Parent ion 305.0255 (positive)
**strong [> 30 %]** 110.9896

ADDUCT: [M+H]+
FORMULA: C13H9ClN4OS
FRAGMENTS: 110.9896 C5H3OS+
SMILES: Nc1nc(-c2ccc(Cl)cc2)nn1C(=O)c1cccs1
INSTRUMENT: Orbitrap ID-X
COLLISION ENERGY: NCE 60
